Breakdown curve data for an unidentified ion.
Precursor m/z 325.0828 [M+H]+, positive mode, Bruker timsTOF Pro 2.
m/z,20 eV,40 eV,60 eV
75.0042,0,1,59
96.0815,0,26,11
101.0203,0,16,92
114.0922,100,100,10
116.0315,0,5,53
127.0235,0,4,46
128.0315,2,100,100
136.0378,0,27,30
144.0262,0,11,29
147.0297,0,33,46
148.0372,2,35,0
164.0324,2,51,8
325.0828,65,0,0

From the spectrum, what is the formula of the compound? C12H15F3N2O3S. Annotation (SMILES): CC1CN(S(=O)(=O)c2ccc(C(F)(F)F)nc2)C(C)CO1. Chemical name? 2,5-dimethyl-4-{[6-(trifluoromethyl)pyridin-3-yl]sulfonyl}morpholine.
